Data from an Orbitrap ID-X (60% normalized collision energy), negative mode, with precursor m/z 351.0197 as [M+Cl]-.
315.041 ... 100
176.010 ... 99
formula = C17H13ClO4
fragments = 315.041 C17H12ClO4-
smiles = Cc1cc(Oc2coc3cc(O)ccc3c2=O)cc(C)c1Cl
